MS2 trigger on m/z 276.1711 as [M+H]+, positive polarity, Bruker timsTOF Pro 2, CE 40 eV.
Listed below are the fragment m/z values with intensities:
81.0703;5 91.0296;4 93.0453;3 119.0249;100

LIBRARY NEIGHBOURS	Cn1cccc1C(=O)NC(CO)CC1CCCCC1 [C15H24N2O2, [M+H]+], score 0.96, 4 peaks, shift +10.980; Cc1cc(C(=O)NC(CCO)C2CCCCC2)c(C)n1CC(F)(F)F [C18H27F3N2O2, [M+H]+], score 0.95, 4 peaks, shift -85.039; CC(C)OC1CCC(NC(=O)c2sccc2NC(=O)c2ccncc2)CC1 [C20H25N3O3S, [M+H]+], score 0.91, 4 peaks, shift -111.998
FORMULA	C15H21N3O2
FRAGMENTS	119.0249 C6H3N2O+, 91.0296 C5H3N2+, 81.0703 C6H9+
RDBE	7
GROUPS	amide; nitrile
SMILES	CC(C)(C)C1OCCC1CNC(=O)c1c[nH]c(C#N)c1
